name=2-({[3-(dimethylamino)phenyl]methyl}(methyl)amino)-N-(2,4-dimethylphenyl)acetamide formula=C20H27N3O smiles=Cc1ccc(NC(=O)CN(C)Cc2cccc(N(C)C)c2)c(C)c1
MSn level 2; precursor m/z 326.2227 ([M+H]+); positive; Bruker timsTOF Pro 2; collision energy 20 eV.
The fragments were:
(134.097 100) <C9H12N+>
(136.111 2) <C9H14N+>
(177.139 25) <C11H17N2+>
(179.119 2) <C10H15N2O+>
(255.185 11) <C17H23N2+>
(326.223 37) <C20H28N3O+>
Ion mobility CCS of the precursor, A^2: 183.9
